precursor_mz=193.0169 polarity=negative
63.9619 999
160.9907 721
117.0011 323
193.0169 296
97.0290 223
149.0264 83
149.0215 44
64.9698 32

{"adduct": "[M-H]-", "formula": "C6H10O5S", "smiles": "COC1(C(=O)O)CCS(=O)(=O)C1", "instrument": "Orbitrap ID-X", "collision_energy": "stepped or merged NCE 15/20/60"}
